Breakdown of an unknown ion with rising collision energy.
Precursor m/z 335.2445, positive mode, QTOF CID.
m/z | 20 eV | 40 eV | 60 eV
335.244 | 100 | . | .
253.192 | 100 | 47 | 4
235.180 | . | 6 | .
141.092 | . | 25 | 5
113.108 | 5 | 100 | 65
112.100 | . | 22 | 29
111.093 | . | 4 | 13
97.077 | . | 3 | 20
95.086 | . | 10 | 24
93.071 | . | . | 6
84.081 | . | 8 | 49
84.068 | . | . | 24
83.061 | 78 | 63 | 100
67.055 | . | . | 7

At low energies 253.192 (C14H25N2O2+) dominates the spectrum; 83.061 (C4H7N2+) does so at high energies.
{"adduct": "[M+H]+", "fragments": "253.192 C14H25N2O2+; 141.092 C8H13O2+; 113.108 C6H13N2+; 112.100 C6H12N2+; 111.093 C6H11N2+; 97.077 C5H9N2+; 95.086 C7H11+; 84.081 C5H10N+", "formula": "C18H30N4O2", "smiles": "CCC1CC(C(=O)N2CCN(CC)C(c3nccn3C)C2)CCO1"}
